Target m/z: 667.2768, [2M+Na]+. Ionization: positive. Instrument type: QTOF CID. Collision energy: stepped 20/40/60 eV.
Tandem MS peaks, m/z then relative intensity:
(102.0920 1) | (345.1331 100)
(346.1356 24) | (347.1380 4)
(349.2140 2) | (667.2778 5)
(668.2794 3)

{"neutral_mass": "322.1430", "formula": "C18H18N4O2", "fragments": "345.1331 C18H18N4NaO2+", "smiles": "O=C(NC(CCO)c1ccccc1)c1ncn(-c2ccccc2)n1"}
